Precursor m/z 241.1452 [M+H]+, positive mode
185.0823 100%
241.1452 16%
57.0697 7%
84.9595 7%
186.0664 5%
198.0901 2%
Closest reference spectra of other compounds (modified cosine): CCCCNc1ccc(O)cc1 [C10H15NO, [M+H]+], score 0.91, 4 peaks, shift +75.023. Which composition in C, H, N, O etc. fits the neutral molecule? C14H16N4. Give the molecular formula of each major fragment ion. 185.0823 C10H9N4+, 57.0697 C4H9+. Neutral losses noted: C4H8 (butene) to 185.0823. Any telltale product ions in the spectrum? 57.0697 = butyl cation. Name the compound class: Organoheterocyclic compounds > Quinolines and derivatives > Imidazoquinolines. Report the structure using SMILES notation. CC(C)Cn1cnc2c(N)nc3ccccc3c21. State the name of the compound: Imiquimod. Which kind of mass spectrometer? Orbitrap ID-X. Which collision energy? 45% (normalized).
